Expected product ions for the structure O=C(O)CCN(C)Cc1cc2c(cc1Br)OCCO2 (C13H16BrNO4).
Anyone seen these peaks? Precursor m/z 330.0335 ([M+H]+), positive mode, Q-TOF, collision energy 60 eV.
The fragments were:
226.971:40
200.955:100
198.976:13
182.944:22
154.950:53
92.063:15
91.055:22
76.031:12
Collision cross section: 161.7
